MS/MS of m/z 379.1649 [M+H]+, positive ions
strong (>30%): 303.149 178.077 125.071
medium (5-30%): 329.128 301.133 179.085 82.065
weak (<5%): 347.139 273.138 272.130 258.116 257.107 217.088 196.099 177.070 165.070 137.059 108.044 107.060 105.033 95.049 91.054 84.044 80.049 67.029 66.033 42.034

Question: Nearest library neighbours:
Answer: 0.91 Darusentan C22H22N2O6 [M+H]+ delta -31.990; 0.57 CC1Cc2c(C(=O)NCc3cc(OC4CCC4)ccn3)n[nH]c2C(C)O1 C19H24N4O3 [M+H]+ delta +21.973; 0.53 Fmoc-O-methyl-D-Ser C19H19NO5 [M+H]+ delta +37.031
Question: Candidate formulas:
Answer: C14H23F5N2O4 (-0.5 ppm), C22H22N2O4 (-0.9 ppm), C22H28ClFS (-2.1 ppm); 46 CHNOPSFCl formulas within 5 ppm
Question: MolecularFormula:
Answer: C22H22N2O4
Question: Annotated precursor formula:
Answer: C22H23N2O4+
Question: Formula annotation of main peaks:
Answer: 303.149 C20H19N2O+; 178.077 C14H10+; 125.071 C6H9N2O+
Question: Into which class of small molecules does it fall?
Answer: Benzenoids > Benzene and substituted derivatives > Diphenylmethanes
Question: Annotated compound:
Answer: Ambrisentan
Question: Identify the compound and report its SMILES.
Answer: O=C(O)C(Oc1nc(C)cc(C)n1)C(OC)(c1ccccc1)c1ccccc1
Question: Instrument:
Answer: Orbitrap ID-X
Question: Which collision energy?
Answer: NCE 20/30/60 merged
